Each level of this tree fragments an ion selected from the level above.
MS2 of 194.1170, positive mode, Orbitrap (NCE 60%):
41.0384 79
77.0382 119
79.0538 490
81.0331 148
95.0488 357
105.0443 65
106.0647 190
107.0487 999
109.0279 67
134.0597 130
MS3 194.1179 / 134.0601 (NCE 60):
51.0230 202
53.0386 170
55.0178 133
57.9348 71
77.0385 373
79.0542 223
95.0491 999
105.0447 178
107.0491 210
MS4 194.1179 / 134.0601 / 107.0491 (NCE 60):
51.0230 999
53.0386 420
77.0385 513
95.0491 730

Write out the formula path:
C11H16NO2+, minus C3H8O gives C8H8NO+, minus CHN gives C7H7O+
What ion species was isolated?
[M+H-H2O]+
Which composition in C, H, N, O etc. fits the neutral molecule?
C11H17NO3
What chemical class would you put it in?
Benzenediols
Which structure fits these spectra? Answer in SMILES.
CC(C)NCC(O)c1ccc(O)c(O)c1
So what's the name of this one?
Isoproterenol
